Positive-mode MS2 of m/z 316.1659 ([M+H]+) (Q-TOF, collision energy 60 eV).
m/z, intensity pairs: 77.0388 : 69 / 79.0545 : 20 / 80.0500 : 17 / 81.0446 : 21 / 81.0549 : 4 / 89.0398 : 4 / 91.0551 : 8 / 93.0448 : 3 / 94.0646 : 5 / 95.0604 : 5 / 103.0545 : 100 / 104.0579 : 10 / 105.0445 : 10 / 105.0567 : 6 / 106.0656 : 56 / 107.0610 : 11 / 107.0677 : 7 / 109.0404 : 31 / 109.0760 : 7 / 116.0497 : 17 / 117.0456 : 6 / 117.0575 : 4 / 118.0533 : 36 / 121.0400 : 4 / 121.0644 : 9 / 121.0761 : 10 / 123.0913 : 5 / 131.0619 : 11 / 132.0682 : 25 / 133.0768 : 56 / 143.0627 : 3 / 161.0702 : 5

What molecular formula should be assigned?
C17H21N3O3
Which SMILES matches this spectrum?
O=C(NC(CO)c1ccccc1)c1c[nH]nc1C1CCOCC1
